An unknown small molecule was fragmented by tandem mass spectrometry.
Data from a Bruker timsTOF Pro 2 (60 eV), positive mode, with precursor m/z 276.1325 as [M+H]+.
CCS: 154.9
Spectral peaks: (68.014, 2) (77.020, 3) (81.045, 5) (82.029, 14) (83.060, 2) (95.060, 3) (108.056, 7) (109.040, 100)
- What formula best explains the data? C12H16F3N3O
- Please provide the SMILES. Cn1cc(C(=O)N(CCC(F)(F)F)C2CCC2)cn1
